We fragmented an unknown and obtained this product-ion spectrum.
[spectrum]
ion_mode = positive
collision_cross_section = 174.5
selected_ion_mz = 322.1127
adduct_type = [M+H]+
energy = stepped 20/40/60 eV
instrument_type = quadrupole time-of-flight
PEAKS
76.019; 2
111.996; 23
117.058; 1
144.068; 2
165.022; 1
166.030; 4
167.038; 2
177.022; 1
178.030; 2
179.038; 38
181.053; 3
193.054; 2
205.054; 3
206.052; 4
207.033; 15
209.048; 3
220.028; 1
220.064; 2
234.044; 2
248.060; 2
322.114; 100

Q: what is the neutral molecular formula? C16H17ClFN3O
Molecular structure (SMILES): CCc1nc2ccc(Cl)cn2c1C(=O)N1CC2C(CF)C2C1
